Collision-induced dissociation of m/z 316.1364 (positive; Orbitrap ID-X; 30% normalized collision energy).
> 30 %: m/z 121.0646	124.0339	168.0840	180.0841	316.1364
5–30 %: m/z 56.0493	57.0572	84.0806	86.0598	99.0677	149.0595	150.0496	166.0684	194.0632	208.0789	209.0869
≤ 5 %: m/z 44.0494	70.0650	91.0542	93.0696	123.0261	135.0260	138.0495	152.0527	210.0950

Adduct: [M+H]+. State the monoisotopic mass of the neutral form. 315.1293. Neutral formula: C18H21NO2S. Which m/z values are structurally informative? 84.0806 = tetrahydropyridinium (piperidine type). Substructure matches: amide, benzene ring, piperidine, thiophene. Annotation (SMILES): Cc1ccccc1OCC(=O)N1CCC(c2ccsc2)CC1.
